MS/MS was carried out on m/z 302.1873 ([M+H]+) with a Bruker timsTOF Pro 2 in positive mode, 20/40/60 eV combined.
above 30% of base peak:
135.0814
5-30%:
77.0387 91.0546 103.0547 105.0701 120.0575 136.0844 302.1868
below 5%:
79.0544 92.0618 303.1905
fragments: 135.0814 C9H11O+; 120.0575 C6H6N3+; 105.0701 C8H9+; 103.0547 C8H7+; 91.0546 C7H7+; 79.0544 C6H7+; 77.0387 C6H5+
formula: C17H23N3O2
groups: methoxy; aniline nitrogen; benzene ring
smiles: COc1cc(CNc2nnc(CC3CCCC3)o2)ccc1C
